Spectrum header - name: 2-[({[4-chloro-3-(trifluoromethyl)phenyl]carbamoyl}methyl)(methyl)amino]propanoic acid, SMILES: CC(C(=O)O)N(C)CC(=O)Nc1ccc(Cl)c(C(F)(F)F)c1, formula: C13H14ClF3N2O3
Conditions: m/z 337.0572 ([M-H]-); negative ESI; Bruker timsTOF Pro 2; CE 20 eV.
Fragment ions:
BEGIN PEAKS
ion 98.0616: 24 [C5H8NO-]
ion 114.0566: 38 [C5H8NO2-]
ion 142.0512: 66 [C6H8NO3-]
ion 193.9991: 558 [C7H4ClF3N-]
ion 233.9938: 23 [C9H4ClF3NO-]
ion 263.0210: 47 [C10H7ClF3N2O-]
ion 265.0367: 183 [C10H9ClF3N2O-]
ion 291.0518: 29 [C12H11ClF3N2O-]
ion 293.0677: 260 [C12H13ClF3N2O-]
ion 337.0577: 999 [C13H13ClF3N2O3-]
END PEAKS
CCS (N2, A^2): 170.7
